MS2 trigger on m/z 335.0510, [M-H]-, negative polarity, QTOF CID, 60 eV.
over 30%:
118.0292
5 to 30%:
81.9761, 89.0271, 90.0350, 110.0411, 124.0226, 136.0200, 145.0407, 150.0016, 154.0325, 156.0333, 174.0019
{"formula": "C15H13FN2O4S", "fragments": "154.0325 C7H8NOS-, 136.0200 C7H3FNO-, 124.0226 C6H6NS-, 118.0292 C7H4NO-, 110.0411 C6H5FN-, 90.0350 C6H4N-, 89.0271 C6H3N-, 81.9761 C3NS-", "rdbe": "10", "smiles": "O=C(O)c1ccc(F)c(NC(=O)c2cnc(C3CCCO3)s2)c1"}
